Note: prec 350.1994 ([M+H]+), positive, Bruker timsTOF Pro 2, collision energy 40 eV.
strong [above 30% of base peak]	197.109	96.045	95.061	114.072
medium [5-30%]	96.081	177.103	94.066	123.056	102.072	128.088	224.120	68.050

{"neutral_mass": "349.1914", "candidate_formulas": "C17H24FN5O2 (+2.1 ppm), C14H28ClF4N3 (+3.8 ppm), C17H27N5OS (-4.3 ppm), C16H28FNO6 (+5.9 ppm), C16H32ClN3OS (-9.6 ppm); 30 CHNOPSFCl formulas within 10 ppm", "formula": "C17H24FN5O2", "smiles": "Cc1cc(CN2CC(F)CC2CN(C)C(=O)Cc2cnn(C)c2)on1"}
